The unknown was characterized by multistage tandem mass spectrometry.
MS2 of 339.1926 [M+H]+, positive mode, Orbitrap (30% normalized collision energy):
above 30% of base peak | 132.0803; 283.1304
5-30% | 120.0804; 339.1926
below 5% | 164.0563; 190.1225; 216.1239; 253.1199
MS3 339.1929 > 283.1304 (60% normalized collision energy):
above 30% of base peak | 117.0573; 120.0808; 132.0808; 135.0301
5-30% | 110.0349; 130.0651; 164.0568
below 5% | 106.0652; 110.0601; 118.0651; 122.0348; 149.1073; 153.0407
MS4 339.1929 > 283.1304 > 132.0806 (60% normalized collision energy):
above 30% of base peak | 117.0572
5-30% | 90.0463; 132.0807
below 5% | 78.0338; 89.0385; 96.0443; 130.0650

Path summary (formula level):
C18H23N6O+ -(C4H8)-> C14H15N6O+ -(C5H5N5O)-> C9H10N+
- Give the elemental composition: C18H22N6O
- SMILES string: CC(C)(C)n1ncc2c(=O)[nH]c(N3CCC(c4ccccn4)C3)nc21
